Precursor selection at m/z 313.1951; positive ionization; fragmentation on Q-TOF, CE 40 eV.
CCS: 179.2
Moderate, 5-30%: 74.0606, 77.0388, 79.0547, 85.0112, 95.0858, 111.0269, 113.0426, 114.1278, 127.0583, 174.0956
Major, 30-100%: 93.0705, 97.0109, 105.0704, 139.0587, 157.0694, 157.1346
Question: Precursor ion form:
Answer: [M+H]+
Question: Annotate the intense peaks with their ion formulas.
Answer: 139.0587 C8H11S+, 105.0704 C8H9+, 93.0705 C7H9+
Question: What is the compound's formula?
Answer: C16H28N2O2S
Question: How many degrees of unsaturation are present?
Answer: 4
Question: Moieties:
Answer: urea, thioether
Question: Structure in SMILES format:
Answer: CCC1(CNC(=O)NC2CCOC3(CCSC3)C2)CCC1
Question: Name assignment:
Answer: 3-[(1-ethylcyclobutyl)methyl]-1-{6-oxa-2-thiaspiro[4.5]decan-9-yl}urea
